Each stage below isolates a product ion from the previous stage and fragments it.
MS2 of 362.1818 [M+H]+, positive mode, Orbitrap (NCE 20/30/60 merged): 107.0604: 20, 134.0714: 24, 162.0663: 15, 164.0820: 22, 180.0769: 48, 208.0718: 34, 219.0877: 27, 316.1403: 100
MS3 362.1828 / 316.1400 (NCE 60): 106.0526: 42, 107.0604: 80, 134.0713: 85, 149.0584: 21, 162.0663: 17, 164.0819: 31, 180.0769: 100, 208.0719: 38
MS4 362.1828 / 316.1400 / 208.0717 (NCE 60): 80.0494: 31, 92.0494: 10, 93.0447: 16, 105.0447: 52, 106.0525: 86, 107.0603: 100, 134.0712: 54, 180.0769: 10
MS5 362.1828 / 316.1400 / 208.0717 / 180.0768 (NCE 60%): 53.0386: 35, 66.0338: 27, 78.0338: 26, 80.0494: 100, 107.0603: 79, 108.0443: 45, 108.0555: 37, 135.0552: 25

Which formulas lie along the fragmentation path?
C17H24N5O4+, minus C2H6O gives C15H18N5O3+
formula: C17H23N5O4
smiles: N(C(=O)OCC)C1CCN(C(=O)c2cc(C)nc3c2c(=O)[nH]n3C)CC1
